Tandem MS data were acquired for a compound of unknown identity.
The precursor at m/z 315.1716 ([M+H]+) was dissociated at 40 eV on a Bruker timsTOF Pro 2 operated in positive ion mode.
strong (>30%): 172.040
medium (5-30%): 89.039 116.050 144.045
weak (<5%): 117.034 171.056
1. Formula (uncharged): C18H22N2O3
2. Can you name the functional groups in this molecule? amide, benzene ring, morpholine
3. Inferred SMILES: O1CCN(C(=O)c2ccc(-c3cnco3)cc2)C(CC(C)C)C1
4. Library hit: 3-(2-methylpropyl)-4-[4-(1,3-oxazol-5-yl)benzoyl]morpholine
